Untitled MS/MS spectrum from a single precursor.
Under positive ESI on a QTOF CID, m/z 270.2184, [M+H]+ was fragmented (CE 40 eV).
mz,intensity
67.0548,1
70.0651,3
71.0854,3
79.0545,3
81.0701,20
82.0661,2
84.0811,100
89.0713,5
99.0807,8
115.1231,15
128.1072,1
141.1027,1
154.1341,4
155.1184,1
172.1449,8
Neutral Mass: 269.2103
Precursor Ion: C14H28N3O2+
Fragments: 115.1231 C6H15N2+; 84.0811 C5H10N+; 81.0701 C6H9+
Formula: C14H27N3O2
Rdbe: 3
Groups: amide, secondary amine, piperidine
Smiles: CNC1CCN(C(=O)CNC(=O)CCC(C)C)CC1
Name: 4-methyl-N-{2-[4-(methylamino)piperidin-1-yl]-2-oxoethyl}pentanamide
